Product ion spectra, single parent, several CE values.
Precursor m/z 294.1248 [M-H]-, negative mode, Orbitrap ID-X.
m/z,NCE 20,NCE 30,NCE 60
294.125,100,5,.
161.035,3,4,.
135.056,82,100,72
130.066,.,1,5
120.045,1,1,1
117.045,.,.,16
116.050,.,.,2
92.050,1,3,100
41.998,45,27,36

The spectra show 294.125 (C17H16N3O2-) as the strongest signal at low energy, with 92.050 (C6H6N-) taking its place at high energy.
Main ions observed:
135.056 C7H7N2O-, 117.045 C7H5N2-, 92.050 C6H6N-, 41.998 CNO-
What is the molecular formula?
C17H17N3O2
Top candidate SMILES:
NC(=O)c1ccc(NC(=O)N2CCc3ccccc3C2)cc1
